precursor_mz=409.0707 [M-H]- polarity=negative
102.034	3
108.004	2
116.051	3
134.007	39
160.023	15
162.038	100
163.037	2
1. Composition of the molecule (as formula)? C18H19FN2O4S2
2. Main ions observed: 162.038 C9H8NS-; 160.023 C9H6NS-; 134.007 C7H4NS-
3. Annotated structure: c1cccc2nc(C(C)CNS(=O)(=O)c3cc(OC)c(OC)cc3F)sc12
4. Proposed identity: N-[2-(1,3-benzothiazol-2-yl)propyl]-2-fluoro-4,5-dimethoxybenzene-1-sulfonamide
5. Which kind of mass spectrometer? Bruker timsTOF Pro 2
6. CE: 60 eV
7. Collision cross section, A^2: 195.6
